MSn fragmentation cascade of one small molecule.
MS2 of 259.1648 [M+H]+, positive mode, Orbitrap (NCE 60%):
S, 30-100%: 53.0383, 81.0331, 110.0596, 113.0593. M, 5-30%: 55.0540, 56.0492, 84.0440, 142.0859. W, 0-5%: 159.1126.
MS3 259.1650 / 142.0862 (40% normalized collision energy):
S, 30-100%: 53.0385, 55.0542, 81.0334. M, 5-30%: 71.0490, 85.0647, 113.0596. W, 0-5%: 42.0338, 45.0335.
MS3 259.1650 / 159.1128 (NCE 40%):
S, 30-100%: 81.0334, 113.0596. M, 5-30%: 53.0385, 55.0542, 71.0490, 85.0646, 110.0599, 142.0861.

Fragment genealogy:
C12H23N2O4+, minus C5H11NO2 gives C7H12NO2+
C12H23N2O4+, minus C5H8O2 gives C7H15N2O2+
Q: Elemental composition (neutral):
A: C12H22N2O4
Q: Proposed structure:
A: COC(=O)C1CNCCC1NC(=O)OC(C)(C)C
